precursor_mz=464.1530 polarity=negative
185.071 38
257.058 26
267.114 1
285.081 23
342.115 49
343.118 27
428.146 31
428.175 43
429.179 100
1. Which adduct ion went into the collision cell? [M+Cl]-
2. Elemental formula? C23H28ClN3O3
3. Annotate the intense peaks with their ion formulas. 429.179 C23H28ClN3O3-; 428.175 C23H27ClN3O3-; 343.118 C19H20ClN2O2-; 185.071 C11H9N2O-
4. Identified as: N-{4-chloro-3-[(morpholin-4-yl)methyl]phenyl}-3-[(morpholin-4-yl)methyl]benzamide
5. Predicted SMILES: O=C(Nc1ccc(Cl)c(CN2CCOCC2)c1)c1cccc(CN2CCOCC2)c1
6. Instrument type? Bruker timsTOF Pro 2
7. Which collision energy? 60 eV
8. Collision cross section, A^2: 230.1
